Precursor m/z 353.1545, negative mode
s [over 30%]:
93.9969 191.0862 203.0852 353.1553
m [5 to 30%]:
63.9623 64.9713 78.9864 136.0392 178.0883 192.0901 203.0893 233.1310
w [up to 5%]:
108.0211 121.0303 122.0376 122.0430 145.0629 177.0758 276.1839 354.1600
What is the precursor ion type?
[M-H]-
Molecular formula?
C17H26N2O4S
Which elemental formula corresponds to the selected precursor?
C17H25N2O4S-
Output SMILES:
CS(=O)(=O)NC1CCCCC1NCc1cccc2c1OCCCO2
Instrument:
Bruker timsTOF Pro 2
Energy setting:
40 eV
Collision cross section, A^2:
179.4
